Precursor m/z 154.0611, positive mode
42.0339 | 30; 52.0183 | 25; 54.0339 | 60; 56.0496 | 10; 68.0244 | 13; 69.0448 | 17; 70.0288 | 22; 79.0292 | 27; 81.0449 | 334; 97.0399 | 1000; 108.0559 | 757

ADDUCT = [M+H]+
NEUTRAL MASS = 153.0538
FORMULA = C6H7N3O2
PRECURSOR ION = C6H8N3O2+
FRAGMENTS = 108.0559 C5H6N3+, 81.0449 C4H5N2+, 42.0339 C2H4N+
SMILES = O=C(O)CNc1ncccn1
INSTRUMENT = Orbitrap ID-X
COLLISION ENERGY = 60% (normalized)
